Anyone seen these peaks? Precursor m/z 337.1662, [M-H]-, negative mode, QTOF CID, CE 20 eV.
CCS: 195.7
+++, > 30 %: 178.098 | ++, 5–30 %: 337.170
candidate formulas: C11H26N6O4S (-0.4 ppm), C14H22F4N4O (+1.5 ppm), C11H23F5N4O2 (-1.9 ppm), C19H22N4O2 (-2.4 ppm), C16H23FN4O3 (-5.7 ppm); 37 CHNOPSFCl formulas within 10 ppm
formula: C19H22N4O2
fragments: 178.098 C9H12N3O-
groups: urea; benzene ring; pyridine; morpholine
smiles: O=C(Nc1ccc(N2CCOCC2)nc1)NC1CCc2ccccc21
